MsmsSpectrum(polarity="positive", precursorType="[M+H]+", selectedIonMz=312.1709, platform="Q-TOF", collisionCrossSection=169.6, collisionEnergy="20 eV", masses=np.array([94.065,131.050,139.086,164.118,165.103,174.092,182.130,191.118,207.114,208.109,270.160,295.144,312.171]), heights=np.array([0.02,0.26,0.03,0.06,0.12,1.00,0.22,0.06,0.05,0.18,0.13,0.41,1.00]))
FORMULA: C18H21N3O2
SMILES: C1(=O)CC(c2ccccc2)N(Cc2ccn(C)c(=O)c2)CCN1
